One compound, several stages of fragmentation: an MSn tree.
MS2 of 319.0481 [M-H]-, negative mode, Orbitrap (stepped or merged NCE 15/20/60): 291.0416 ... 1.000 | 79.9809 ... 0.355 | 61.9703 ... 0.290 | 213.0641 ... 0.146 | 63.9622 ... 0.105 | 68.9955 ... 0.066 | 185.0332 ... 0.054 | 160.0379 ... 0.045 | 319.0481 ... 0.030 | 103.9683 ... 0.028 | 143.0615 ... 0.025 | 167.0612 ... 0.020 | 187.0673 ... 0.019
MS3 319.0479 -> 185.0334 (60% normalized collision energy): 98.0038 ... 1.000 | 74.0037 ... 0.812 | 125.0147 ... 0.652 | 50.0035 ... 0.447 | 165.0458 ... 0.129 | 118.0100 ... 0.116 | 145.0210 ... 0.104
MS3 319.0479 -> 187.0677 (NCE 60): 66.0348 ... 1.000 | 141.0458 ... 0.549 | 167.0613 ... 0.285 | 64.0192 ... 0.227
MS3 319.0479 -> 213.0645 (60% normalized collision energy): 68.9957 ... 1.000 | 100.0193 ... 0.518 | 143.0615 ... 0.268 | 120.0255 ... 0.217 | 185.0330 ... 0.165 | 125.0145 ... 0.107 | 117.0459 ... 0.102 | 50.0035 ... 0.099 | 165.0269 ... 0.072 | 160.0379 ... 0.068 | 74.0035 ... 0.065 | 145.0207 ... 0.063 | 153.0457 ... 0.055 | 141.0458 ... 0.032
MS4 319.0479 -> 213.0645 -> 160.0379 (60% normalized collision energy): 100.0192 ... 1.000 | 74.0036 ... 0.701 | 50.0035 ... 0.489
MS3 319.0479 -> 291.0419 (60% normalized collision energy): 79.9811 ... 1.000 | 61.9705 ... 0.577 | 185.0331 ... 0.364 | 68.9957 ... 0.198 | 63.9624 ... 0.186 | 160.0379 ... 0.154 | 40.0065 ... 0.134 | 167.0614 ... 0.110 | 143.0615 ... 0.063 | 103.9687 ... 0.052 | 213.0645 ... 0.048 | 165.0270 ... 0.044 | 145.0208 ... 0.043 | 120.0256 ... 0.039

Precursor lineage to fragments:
C11H10F3N4O2S- -(N2)-> C11H10F3N2O2S-
Formula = C11H11F3N4O2S
Smiles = NS(=O)(=O)CCc1cn(-c2ccccc2C(F)(F)F)nn1
